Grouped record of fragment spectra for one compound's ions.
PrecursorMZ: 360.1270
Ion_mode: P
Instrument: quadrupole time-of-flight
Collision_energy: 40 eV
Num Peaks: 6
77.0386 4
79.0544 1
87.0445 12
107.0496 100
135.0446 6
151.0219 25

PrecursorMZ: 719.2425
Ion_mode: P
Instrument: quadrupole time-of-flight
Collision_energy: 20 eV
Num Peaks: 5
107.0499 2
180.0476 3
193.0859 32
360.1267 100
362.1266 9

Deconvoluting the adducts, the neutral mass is 359.1197 from 360.1270 as [M+H]+, 359.1176 from 719.2425 as [2M+H]+.
- Identify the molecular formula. C19H21NO4S
- Assign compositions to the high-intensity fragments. from the [M+H]+ precursor, 151.0219 C8H7OS+, 135.0446 C8H7O2+, 107.0496 C7H7O+, 87.0445 C4H7O2+, 77.0386 C6H5+
- Putative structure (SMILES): O(CCCC(=O)O)c1ccc(CNC(=O)c2cc3c(s2)CCC3)cc1
